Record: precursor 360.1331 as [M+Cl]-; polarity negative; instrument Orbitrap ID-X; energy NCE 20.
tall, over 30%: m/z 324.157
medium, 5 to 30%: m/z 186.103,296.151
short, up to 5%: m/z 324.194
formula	C16H19N7O
precursor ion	C16H19ClN7O-
neutral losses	ClH (hydrogen chloride) to 324.157
smiles	O=C(CCCn1cnnn1)N1CCCC1c1nc2ccccc2[nH]1
